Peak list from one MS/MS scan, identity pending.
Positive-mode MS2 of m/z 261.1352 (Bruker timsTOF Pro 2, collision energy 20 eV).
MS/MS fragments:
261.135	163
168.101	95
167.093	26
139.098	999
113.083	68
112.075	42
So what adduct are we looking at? [M+H]+. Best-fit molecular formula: C13H16N4O2. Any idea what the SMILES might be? Cc1nc(NC(=O)C(C)Oc2ccccc2)n(C)n1. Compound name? N-(1,3-dimethyl-1H-1,2,4-triazol-5-yl)-2-phenoxypropanamide.
